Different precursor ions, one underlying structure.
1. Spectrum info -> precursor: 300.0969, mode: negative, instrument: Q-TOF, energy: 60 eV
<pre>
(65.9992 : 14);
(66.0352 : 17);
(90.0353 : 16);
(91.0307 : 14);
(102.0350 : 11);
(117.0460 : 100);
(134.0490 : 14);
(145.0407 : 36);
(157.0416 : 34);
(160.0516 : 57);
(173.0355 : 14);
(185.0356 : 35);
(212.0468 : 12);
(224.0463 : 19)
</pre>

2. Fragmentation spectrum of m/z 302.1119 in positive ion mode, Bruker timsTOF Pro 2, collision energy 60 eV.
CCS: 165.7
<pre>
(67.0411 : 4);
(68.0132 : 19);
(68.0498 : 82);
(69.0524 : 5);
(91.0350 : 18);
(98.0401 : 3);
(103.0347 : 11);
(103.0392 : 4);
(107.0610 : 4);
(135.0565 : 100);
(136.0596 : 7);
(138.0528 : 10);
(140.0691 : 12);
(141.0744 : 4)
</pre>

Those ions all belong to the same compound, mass 301.1042 from 300.0969 as [M-H]-; 301.1046 from 302.1119 as [M+H]+.
FORMULA	C13H14F3N3O2
FRAGMENTS	from the [M+H]+ precursor, 140.0691 C5H9F3N+; 103.0347 C5H5F2+; 91.0350 C4H5F2+; 68.0498 C4H6N+; 68.0132 C3H2NO+
SMILES	O=C(c1cc(=O)[nH]c(C2CC2)n1)N1CCCC1C(F)(F)F
NAME	2-cyclopropyl-6-[(2S)-2-(trifluoromethyl)pyrrolidine-1-carbonyl]-3,4-dihydropyrimidin-4-one
